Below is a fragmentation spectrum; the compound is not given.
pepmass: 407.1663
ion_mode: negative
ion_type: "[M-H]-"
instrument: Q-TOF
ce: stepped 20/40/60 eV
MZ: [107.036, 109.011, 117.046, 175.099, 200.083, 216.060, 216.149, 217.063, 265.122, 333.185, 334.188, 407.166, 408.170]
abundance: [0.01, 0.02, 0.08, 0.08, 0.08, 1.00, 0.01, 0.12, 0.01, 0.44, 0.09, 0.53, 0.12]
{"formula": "C21H24N6OS", "groups": "amide; thioether; benzene ring; pyrazole", "smiles": "O=C(CSc1nc(C2CC2)n(-c2ccccc2)n1)Nc1ccnn1C1CCCC1"}
